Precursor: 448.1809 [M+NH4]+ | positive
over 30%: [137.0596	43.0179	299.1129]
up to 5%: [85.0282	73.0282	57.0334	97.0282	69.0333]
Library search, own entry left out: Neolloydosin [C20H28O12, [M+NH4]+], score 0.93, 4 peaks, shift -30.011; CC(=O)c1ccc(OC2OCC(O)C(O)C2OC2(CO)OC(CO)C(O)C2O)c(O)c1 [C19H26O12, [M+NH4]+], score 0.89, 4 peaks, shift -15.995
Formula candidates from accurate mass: C19H26O11 (-1.0 ppm), C25H28Cl2O2 (+1.0 ppm), C15H22F4N4O6 (-1.1 ppm), C21H20F6N2O (-2.1 ppm), C23H24ClF5 (-3.7 ppm); 104 CHNOPSFCl formulas within 5 ppm
Formula: C19H26O11
Fragment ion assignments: 299.1129 C14H19O7+; 137.0596 C8H9O2+; 43.0179 C2H3O+
Class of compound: Carbohydrates and carbohydrate conjugates
Give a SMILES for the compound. O(CC1OC(Oc2ccc(C(C)=O)cc2)C(O)C(O)C1O)C1OCC(O)C(O)C1O
Identify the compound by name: Bungeiside C
Which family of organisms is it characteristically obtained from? Asteraceae
Instrument: Orbitrap ID-X, MSn scans merged into one pseudo-MS2
Energy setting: stepped or merged NCE 15/20/40/60
